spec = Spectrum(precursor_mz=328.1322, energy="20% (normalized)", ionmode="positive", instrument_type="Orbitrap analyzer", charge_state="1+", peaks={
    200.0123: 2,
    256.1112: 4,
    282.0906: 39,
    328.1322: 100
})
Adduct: [M+H]+
Neutral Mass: 327.1253
Candidate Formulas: C9H19ClF5N5 (0.0 ppm), C12H23F2N3OS2 (-0.4 ppm), C14H21N3O4S (-1.1 ppm), C22H17NO2 (-3.1 ppm); 24 CHNOPSFCl formulas within 5 ppm
Formula: C14H21N3O4S
Groups: sulfonamide, carbamate, pyridine
Smiles: CCOC(=O)NS(=O)(=O)c1cnccc1NC1CCCCC1
Name: ethyl [4-(cyclohexylamino)-3-pyridinyl]sulfonylcarbamate
